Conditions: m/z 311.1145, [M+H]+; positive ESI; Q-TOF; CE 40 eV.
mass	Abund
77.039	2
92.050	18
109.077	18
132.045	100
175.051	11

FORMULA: C16H14N4O3
RDBE: 12
SMILES: C(=O)(Cn1c(=O)[nH]c(=O)c2ccccc21)NCc1ccccn1
